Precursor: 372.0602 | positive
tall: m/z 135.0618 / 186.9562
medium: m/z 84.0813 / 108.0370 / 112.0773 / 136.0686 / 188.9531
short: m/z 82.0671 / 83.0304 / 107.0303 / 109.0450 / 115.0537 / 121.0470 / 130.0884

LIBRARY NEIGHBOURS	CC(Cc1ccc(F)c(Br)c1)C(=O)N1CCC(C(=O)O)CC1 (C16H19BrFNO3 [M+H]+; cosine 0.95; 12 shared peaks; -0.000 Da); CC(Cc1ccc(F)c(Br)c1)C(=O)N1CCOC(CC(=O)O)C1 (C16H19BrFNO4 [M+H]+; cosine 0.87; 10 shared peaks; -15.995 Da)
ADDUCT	[M+H]+
FORMULA	C16H19BrFNO3
PRECURSOR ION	C16H20BrFNO3+
FRAGMENTS	186.9562 C7H5BrF+; 136.0686 C9H9F+; 135.0618 C9H8F+; 108.0370 C7H5F+; 84.0813 C5H10N+
SMILES	CC(Cc1ccc(F)c(Br)c1)C(=O)N1CCCC(C(=O)O)C1
INSTRUMENT	Bruker timsTOF Pro 2
COLLISION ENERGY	60 eV
CCS	171.5
